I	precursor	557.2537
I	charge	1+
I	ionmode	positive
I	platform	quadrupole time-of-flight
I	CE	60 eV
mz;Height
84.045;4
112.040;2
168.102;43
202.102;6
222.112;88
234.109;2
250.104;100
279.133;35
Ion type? [2M+H]+
Top-ranked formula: C12H17F3N2O2
Proposed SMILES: O=C1CC(C(=O)N2CCCC(CC(F)(F)F)C2)CN1
